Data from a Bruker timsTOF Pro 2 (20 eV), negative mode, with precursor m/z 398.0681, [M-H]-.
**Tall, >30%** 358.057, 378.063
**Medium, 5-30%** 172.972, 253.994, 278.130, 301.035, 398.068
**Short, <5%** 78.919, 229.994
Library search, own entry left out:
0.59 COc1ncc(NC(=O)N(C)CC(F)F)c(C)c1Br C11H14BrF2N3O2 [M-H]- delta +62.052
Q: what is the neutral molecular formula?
C17H20BrF2N3O
Annotation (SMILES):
CCc1n[nH]c(C(=O)N(C)C(CCc2ccccc2)C(F)F)c1Br
